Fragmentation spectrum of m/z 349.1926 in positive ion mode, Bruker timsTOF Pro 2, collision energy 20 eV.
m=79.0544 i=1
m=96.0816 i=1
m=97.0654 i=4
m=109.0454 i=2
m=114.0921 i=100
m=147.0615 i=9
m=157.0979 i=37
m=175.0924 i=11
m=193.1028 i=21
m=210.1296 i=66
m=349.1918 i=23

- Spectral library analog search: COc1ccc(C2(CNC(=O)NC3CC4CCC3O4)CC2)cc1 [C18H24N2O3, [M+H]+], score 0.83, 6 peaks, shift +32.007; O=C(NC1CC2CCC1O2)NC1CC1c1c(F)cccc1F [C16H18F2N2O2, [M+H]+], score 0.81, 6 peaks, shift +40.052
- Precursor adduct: [M+H]+
- Empirical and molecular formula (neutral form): C19H25FN2O3
- Peak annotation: 210.1296 C12H17FNO+; 193.1028 C12H14FO+; 175.0924 C12H12F+; 157.0979 C7H13N2O2+; 114.0921 C6H12NO+
- The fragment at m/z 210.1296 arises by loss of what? C7H9NO2
- Ring/double-bond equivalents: 8
- Please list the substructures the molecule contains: urea; benzene ring; aryl fluoride
- Propose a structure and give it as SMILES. C1CC2CC(NC(=O)NC3(Cc4ccc(F)cc4)CCOCC3)C1O2
- Substance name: 1-{4-[(4-fluorophenyl)methyl]oxan-4-yl}-3-[(1S,2R,4R)-7-oxabicyclo[2.2.1]heptan-2-yl]urea
